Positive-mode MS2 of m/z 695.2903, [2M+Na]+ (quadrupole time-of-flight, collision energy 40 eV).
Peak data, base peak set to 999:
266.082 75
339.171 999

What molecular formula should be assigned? C17H24N2O3S
Moieties: amide; thioether; piperazine; furan
Proper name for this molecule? 2-cyclopentyl-1-{4-[5-(methylsulfanyl)furan-2-carbonyl]piperazin-1-yl}ethan-1-one
Connectivity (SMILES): C1CCC(CC(=O)N2CCN(C(=O)c3ccc(SC)o3)CC2)C1
